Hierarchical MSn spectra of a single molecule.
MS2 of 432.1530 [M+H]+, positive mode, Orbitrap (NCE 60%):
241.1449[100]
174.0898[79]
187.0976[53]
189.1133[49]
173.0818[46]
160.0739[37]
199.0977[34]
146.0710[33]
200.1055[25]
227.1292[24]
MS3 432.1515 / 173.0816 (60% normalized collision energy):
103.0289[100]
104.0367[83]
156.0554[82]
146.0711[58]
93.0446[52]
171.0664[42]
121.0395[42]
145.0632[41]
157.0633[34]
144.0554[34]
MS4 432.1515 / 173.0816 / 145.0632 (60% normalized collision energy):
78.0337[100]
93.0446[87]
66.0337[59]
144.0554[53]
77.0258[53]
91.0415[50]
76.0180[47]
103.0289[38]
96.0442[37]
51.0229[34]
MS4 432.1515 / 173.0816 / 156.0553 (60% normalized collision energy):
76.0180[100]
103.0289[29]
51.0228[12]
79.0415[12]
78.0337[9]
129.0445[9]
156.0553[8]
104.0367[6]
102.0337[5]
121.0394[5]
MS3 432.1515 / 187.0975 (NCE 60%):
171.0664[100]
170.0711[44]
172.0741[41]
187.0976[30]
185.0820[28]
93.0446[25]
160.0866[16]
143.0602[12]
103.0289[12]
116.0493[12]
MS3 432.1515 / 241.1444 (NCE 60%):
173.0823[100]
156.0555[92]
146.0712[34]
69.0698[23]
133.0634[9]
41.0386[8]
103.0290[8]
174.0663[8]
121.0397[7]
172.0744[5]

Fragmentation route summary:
C20H26N5O2S2+, minus C11H17NO2S2 gives C9H9N4+, minus CH2N gives C8H7N3+
C20H26N5O2S2+, minus C11H17NO2S2 gives C9H9N4+, minus H3N gives C9H6N3+
C20H26N5O2S2+, minus C10H15NO2S2 gives C10H11N4+
C20H26N5O2S2+, minus C6H9NO2S2 gives C14H17N4+
Question: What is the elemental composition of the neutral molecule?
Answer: C20H25N5O2S2
Question: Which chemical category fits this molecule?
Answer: Pyridines and derivatives
Question: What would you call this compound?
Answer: (Chimeric precursor selection)
Question: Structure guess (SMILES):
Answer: O=S(=O)(c1cccs1)N1CCCC2(C1)Nc1cccnc1N=C2NC1CCCC1
